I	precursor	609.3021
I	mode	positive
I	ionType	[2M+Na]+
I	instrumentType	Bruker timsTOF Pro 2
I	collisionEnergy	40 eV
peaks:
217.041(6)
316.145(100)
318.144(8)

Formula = C15H23N3OS
Fragments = 316.145 C15H23N3NaOS+, 217.041 C9H10N2NaOS+
Smiles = Cc1csc(C(NC(=O)N(C)CC2CCC2)C2CC2)n1
